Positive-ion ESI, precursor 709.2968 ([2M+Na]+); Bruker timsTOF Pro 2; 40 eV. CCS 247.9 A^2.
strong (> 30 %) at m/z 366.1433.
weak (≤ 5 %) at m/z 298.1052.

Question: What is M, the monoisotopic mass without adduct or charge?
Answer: 343.1532
Question: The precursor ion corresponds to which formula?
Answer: C36H42N6NaO8+
Question: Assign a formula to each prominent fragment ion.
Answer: 366.1433 C18H21N3NaO4+; 298.1052 C15H17NNaO4+
Question: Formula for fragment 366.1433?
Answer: C18H21N3NaO4+
Question: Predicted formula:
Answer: C18H21N3O4
Question: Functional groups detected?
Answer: carboxylic acid, amide, methoxy, benzene ring, pyrazole
Question: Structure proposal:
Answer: n1cccn1C(C)CC(=O)N1CCc2c(C(=O)O)ccc(OC)c2C1
Question: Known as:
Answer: 8-methoxy-2-[3-(1H-pyrazol-1-yl)butanoyl]-1,2,3,4-tetrahydroisoquinoline-5-carboxylic acid
